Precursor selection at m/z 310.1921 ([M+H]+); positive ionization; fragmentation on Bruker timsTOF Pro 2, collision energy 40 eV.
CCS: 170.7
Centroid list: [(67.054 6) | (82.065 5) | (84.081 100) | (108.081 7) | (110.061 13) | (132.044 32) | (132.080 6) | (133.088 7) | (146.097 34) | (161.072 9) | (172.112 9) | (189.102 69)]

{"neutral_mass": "309.1841", "formula": "C19H23N3O", "groups": "aniline nitrogen, urea, benzene ring, piperidine", "smiles": "CN(c1ccccc1)C1CCN(C(=O)Nc2ccccc2)CC1", "name": "4-[methyl(phenyl)amino]-N-phenylpiperidine-1-carboxamide"}
